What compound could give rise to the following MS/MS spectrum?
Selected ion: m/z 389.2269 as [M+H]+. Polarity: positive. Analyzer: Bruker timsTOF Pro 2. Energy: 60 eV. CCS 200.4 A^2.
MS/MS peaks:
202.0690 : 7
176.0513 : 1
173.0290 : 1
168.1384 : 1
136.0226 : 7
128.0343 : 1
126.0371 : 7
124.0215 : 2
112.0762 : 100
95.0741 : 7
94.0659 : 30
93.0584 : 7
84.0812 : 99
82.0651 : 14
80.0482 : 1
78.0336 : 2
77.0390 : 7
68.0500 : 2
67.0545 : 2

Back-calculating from [M+H]+, 389.2269 - 1.0073 yields a neutral mass of 388.2196 Da.
formula_candidates=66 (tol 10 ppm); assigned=C22H32N2O2S; error=+3.0 ppm; rdbe=8
Breaking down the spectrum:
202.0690 C12H12NS+, loss of C10H21NO2
126.0371 C6H8NS+, loss of C16H25NO2
112.0762 C6H10NO+, loss of C16H23NOS
95.0741 C6H9N+, loss of C16H24NO2S
94.0659 C6H8N+, loss of C16H25NO2S
84.0812 C5H10N+, loss of C17H23NO2S; tetrahydropyridinium (piperidine type)
82.0651 C5H8N+, loss of C17H25NO2S
Solution: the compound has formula C22H32N2O2S and SMILES C1CC(C(=O)Nc2ccccc2SC2CCCC2)CCN1C(=O)C(C)(C)C.
